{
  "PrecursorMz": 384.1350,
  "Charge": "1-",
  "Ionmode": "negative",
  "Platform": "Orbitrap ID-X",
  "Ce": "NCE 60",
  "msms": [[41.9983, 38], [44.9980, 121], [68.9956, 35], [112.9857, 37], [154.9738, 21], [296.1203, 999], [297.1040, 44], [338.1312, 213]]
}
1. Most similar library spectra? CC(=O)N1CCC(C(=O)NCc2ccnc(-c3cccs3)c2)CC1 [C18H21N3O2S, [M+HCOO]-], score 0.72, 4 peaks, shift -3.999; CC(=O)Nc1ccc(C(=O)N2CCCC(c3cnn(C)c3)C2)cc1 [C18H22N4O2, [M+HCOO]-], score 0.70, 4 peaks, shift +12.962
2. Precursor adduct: [M+HCOO]-
3. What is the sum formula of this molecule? C22H17N3O
4. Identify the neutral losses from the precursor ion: CH2O2 (formic acid from the adduct) to 338.1312
5. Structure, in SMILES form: C(C)(=O)Nc1ccc2nc(-c3ccccc3)c(-c3ccccc3)nc2c1
